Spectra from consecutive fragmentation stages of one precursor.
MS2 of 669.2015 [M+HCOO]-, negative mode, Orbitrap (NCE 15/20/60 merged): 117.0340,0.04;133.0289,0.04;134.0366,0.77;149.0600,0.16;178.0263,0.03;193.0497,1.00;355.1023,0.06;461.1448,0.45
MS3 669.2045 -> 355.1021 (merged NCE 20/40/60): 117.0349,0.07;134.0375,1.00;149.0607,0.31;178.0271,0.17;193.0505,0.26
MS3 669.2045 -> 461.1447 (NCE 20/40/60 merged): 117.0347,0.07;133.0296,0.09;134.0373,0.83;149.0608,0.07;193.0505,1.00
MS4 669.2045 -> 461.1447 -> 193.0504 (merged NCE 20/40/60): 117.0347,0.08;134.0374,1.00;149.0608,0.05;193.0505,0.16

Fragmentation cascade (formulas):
C30H37O17- -(C14H18O8)-> C16H19O9-
C30H37O17- -(C7H12O7)-> C23H25O10- -(C13H16O6)-> C10H9O4-
Question: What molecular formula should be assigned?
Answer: C29H36O15
Question: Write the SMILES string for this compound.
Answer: COc1cc(C=CC(=O)OCc2ccc(OC3OC(CO)C(O)C(O)C3O)cc2)ccc1OC1OC(CO)C(O)C(O)C1O
Question: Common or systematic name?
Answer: Bletilloside A
